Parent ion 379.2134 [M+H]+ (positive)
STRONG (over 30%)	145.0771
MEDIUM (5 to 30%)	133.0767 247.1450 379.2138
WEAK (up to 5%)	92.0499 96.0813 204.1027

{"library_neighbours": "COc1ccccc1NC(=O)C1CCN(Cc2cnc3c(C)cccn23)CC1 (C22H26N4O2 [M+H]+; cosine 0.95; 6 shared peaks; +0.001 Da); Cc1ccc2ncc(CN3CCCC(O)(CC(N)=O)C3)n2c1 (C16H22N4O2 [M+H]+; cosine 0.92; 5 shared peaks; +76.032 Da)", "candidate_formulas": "C22H26N4O2 (+1.4 ppm), C20H31N2O3P (-2.9 ppm), C11H28F2N6O6 (+6.0 ppm), C17H24F2N8 (-8.1 ppm); 52 CHNOPSFCl formulas within 10 ppm", "formula": "C22H26N4O2", "smiles": "COc1ccccc1NC(=O)C1CCN(Cc2cnc3ccc(C)cn23)CC1", "instrument": "Bruker timsTOF Pro 2", "collision_energy": "stepped 20/40/60 eV", "ccs": "194.8"}
